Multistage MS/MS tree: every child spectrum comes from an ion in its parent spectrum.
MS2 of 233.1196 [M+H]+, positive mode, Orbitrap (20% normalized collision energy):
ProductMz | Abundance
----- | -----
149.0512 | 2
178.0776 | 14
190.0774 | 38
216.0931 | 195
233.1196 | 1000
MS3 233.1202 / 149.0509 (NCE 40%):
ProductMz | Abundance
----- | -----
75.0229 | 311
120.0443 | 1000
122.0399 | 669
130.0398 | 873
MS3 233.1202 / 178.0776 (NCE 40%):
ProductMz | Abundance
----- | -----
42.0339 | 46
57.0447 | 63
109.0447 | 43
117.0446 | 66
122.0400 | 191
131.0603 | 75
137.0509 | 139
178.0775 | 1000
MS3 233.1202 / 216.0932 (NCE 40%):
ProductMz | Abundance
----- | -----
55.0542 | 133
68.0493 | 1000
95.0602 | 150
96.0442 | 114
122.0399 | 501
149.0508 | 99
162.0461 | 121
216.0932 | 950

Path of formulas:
C12H14FN4+, minus C3H5N gives C9H9FN3+
C12H14FN4+, minus H3N gives C12H11FN3+
Molecular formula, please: C12H13FN4. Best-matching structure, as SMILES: NC1CCc2nnc(-c3ccccc3F)n2C1.
